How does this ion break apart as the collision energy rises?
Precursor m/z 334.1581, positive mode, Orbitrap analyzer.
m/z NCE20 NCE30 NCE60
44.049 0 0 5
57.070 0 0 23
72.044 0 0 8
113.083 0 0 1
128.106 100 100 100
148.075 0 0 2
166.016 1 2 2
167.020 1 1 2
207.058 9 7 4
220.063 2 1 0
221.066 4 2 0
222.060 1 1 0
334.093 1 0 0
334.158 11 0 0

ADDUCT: [M+H]+
FRAGMENTS: 128.106 C7H14NO+, 57.070 C4H9+
FORMULA: C17H23N3O2S
SMILES: COc1ccc(-c2cnc(SCCNC(=O)C(C)(C)C)[nH]2)cc1
